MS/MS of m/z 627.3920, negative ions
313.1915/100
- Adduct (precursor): [2M-H]-
- State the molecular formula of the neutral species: C19H26N2O2
- Peak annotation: 313.1915 C19H25N2O2-
- Instrument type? Bruker timsTOF Pro 2
- Energy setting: 40 eV
- CCS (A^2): 248.4
